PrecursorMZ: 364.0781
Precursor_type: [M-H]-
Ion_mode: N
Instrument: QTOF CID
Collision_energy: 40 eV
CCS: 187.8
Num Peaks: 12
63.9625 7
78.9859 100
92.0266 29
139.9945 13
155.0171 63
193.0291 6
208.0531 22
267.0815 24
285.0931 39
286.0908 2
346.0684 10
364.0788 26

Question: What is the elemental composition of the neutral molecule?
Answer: C18H20ClNO3S
Question: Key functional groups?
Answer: amide; benzene ring; aryl chloride
Question: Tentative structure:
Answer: CCc1ccc(Cl)c(CC)c1NC(=O)c1cccc(S(C)(=O)=O)c1
